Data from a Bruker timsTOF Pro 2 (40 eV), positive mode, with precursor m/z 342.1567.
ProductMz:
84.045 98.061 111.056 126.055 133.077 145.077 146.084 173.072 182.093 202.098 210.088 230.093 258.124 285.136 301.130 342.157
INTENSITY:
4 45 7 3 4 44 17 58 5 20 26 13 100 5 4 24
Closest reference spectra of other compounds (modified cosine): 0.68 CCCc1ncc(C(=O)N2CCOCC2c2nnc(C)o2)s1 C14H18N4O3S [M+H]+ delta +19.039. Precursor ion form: [M+H]+. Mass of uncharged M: 341.1488. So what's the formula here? C17H19N5O3. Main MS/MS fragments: 258.124 C14H16N3O2+, 173.072 C10H9N2O+, 98.061 C5H8NO+. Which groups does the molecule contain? amide; benzene ring; morpholine; imidazole. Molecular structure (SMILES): Cc1nnc(C2CN(C(=O)Cn3c(C)nc4ccccc43)CCO2)o1.
